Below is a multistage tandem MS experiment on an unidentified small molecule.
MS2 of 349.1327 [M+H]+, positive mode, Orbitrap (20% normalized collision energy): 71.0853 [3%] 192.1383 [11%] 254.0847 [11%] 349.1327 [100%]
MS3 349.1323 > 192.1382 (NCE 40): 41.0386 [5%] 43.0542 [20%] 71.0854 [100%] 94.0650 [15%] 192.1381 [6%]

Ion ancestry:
C16H21N4O3S+ -(C4H3N3O2S)-> C12H18NO+
What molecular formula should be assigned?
C16H20N4O3S
Please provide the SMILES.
c1cnc(NS(=O)(=O)c2ccc(NC(=O)C(C)(C)CC)cc2)nc1
